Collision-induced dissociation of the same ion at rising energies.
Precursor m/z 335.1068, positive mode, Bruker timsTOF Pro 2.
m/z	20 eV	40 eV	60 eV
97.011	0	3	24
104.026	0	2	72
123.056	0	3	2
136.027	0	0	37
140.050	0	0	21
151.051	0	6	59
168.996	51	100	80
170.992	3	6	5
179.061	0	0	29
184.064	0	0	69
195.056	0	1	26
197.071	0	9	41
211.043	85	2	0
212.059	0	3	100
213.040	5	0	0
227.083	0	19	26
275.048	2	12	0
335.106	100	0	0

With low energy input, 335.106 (C16H19N2O4S+) is the prominent product ion; with high energy input, 212.059 (C12H8N2O2+) is.
adduct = [M+H]+
fragments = 275.048 C13H11N2O3S+, 227.083 C13H11N2O2+, 212.059 C12H8N2O2+, 211.043 C10H11O3S+, 197.071 C12H9N2O+, 195.056 C12H7N2O+, 179.061 C12H7N2+, 168.996 C7H5O3S+
formula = C16H18N2O4S
name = N-(6-methoxypyridin-3-yl)-2-(propane-1-sulfonyl)benzamide
smiles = CCCS(=O)(=O)c1ccccc1C(=O)Nc1ccc(OC)nc1
